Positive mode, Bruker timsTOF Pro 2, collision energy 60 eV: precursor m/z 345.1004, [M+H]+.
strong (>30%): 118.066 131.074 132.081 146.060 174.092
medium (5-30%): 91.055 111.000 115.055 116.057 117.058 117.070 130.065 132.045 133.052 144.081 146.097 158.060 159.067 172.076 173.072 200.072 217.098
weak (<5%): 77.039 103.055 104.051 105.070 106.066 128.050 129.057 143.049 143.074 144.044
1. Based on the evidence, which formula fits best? C18H17ClN2O3
2. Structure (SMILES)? NC(=O)c1cccc2c1CCCN2C(=O)COc1ccccc1Cl
